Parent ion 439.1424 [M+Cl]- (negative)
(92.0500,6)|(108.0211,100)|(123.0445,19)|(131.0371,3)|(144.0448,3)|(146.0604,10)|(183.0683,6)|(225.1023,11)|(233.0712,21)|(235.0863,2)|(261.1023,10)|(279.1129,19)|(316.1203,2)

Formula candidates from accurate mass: C16H34ClO7P (-0.2 ppm), C24H24N2O4 (-1.5 ppm), C19H33ClN2OS2 (+1.8 ppm), C18H29ClF4O3 (-2.8 ppm), C14H25ClF4N6O (+3.8 ppm); 62 CHNOPSFCl formulas within 5 ppm. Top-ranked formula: C24H24N2O4. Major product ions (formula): 279.1129 C17H15N2O2-; 233.0712 C15H9N2O-; 123.0445 C7H7O2-. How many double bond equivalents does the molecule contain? 14. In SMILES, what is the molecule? COc1ccc(OC(C)C(=O)Nc2ccccc2C(=O)NCc2ccccc2)cc1. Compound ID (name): N-benzyl-2-{[2-(4-methoxyphenoxy)propanoyl]amino}benzamide. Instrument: Orbitrap ID-X. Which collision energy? NCE 60.
